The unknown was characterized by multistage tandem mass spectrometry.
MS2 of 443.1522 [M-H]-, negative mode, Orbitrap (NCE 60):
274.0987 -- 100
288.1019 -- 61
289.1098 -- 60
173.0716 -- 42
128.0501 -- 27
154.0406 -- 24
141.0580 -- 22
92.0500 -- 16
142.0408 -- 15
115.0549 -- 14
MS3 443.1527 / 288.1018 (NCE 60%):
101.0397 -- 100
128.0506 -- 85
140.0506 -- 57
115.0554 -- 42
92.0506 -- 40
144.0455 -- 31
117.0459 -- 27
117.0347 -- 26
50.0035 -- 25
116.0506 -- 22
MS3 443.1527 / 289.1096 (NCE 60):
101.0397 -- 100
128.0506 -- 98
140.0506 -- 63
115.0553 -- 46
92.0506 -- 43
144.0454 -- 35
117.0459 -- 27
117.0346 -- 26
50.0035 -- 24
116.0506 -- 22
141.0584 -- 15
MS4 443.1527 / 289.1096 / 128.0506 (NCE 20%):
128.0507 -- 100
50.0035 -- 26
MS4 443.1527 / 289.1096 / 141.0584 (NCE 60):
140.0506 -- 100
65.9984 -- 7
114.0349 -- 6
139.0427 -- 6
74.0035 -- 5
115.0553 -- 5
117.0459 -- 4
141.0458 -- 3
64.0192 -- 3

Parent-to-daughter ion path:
C25H20FN4O3-, minus C8H7FO2 gives C17H13N4O-
What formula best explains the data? C25H21FN4O3. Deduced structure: COc1cccc(C(=O)NN=C(c2ccccc2F)c2c(C)[nH]n(-c3ccccc3)c2=O)c1.
